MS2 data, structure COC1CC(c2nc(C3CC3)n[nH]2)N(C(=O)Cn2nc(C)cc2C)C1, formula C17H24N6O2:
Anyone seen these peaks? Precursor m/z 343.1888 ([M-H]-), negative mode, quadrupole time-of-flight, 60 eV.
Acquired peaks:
{"msms": [
  {"mass": 133.0512, "h": 73},
  {"mass": 134.0719, "h": 9},
  {"mass": 148.0880, "h": 100},
  {"mass": 149.0829, "h": 16},
  {"mass": 158.0722, "h": 14},
  {"mass": 173.0834, "h": 49},
  {"mass": 175.0986, "h": 46},
  {"mass": 207.1244, "h": 24}
]}
CCS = 199.9
